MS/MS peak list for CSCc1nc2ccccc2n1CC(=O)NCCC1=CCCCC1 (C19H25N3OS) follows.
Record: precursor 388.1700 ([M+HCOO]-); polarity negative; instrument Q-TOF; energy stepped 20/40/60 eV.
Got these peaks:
130.0541 0.165 C8H6N2-
131.0618 0.051 C8H7N2-
145.0773 0.267 C9H9N2-
161.0178 0.560 C8H5N2S-
176.0416 0.502 C9H8N2S-
191.0662 0.025 C10H11N2S-
296.1788 0.257
308.1757 0.040
327.1417 0.034
342.1650 1.000 C19H24N3OS-
CCS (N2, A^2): 193.1
